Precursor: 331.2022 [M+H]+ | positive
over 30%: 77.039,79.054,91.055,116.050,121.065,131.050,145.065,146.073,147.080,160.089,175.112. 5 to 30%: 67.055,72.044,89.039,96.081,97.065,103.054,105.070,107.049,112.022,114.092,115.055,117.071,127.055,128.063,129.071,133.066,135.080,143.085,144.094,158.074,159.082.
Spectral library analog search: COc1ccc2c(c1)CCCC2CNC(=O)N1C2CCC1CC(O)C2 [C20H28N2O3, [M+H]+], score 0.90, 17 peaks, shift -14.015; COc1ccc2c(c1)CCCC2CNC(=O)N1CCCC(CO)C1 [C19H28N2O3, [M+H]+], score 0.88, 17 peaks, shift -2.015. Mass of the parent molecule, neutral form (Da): 330.1943. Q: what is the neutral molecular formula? C19H26N2O3. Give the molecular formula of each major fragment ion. 175.112 C12H15O+; 160.089 C11H12O+; 146.073 C10H10O+; 145.065 C10H9O+; 131.050 C9H7O+; 121.065 C8H9O+; 91.055 C7H7+; 79.054 C6H7+. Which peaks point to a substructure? 91.055 = benzyl/tropylium; 77.039 = phenyl. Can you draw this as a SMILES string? COc1ccc2c(c1)CCCC2CNC(=O)NC1CC2CCC1O2. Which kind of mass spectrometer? Bruker timsTOF Pro 2. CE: 60 eV. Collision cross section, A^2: 179.3.
